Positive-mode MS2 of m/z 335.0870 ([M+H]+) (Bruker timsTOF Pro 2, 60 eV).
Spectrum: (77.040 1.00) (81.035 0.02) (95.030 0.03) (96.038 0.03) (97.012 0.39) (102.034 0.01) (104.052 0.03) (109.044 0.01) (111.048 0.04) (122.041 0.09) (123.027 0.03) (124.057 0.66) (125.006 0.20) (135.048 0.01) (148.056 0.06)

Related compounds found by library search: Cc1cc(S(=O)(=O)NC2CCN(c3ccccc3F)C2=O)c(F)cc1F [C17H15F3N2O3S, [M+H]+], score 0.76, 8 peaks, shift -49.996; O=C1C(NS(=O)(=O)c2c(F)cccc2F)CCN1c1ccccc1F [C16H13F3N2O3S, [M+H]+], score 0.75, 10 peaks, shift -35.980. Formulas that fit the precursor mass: C16H15FN2O3S (+2.9 ppm), C15H17ClF2O4 (+4.1 ppm), C9H15F4N4O3P (-6.2 ppm), C10H18Cl2F2N4O2 (+6.7 ppm); 97 CHNOPSFCl formulas within 10 ppm. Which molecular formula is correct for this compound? C16H15FN2O3S. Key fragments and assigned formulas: 148.056 C9H7FN+, 124.057 C7H7FN+, 122.041 C7H5FN+. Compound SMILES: O=C1C(NS(=O)(=O)c2ccccc2)CCN1c1ccccc1F.
